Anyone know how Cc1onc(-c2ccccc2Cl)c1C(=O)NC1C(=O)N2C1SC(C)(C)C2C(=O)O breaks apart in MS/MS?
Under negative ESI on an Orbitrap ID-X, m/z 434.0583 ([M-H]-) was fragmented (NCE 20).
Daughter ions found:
- intense (over 30%): 293.0145 [C13H10ClN2O2S-]
- moderate (5 to 30%): 257.0380
- faint (up to 5%): 41.9980 [CNO-] 74.9906 214.0325 390.0672 [C18H17ClN3O3S-]
